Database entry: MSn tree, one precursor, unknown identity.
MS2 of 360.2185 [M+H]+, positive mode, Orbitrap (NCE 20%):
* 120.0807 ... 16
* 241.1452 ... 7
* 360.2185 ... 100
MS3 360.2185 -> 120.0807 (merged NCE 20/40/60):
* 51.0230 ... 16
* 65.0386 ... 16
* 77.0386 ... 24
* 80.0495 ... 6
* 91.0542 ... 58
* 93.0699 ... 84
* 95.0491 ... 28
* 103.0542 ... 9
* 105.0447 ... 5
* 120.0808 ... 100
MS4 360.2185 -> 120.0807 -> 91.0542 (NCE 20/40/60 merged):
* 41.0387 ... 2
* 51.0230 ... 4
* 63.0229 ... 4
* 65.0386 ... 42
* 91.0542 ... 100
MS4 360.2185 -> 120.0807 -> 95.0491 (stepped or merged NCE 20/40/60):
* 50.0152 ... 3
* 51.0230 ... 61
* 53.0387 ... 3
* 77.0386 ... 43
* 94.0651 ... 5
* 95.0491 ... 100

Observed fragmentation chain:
C22H26N5+ -(C14H16N4)-> C8H10N+ -(CH3N)-> C7H7+
{"formula": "C22H25N5", "smiles": "C(CC)Cc1nc2c(N)nc3ccccc3c2n1Cc1ccc(CN)cc1", "name": "TLR7/8 agonist 1"}
